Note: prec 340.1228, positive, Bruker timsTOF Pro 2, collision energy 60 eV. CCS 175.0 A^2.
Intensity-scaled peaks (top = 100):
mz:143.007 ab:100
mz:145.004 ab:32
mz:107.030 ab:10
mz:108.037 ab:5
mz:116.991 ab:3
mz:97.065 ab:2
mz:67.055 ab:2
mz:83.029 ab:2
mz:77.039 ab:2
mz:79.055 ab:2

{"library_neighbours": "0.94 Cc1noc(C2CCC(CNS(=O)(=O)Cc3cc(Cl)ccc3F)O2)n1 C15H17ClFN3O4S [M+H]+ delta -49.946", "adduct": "[M+H]+", "formula": "C16H19ClFN3O2", "fragments": "143.007 C7H5ClF+, 108.037 C7H5F+, 107.030 C7H4F+", "smiles": "o1nc(C)nc1C(NCc1cc(Cl)ccc1F)C1CCOCC1"}
